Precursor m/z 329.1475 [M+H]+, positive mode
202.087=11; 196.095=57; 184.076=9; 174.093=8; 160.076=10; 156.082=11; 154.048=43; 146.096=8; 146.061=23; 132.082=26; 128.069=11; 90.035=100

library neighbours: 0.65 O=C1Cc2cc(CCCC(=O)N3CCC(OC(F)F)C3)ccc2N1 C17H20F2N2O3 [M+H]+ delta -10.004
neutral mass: 328.1399
candidate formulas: C16H19F3N2O2 (+1.1 ppm), C11H22F2N4O3S (+6.6 ppm), C16H25ClN2OS (+8.0 ppm); 51 CHNOPSFCl formulas within 10 ppm
formula: C16H19F3N2O2
fragments: 202.087 C12H12NO2+, 196.095 C8H13F3NO+, 156.082 C8H11FNO+, 154.048 C5H7F3NO+, 132.082 C6H11FNO+
smiles: CN(CCC(F)(F)F)C(=O)CCCc1ccc2c(c1)CC(=O)N2
instrument: Bruker timsTOF Pro 2
collision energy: 40 eV
ccs: 171.7
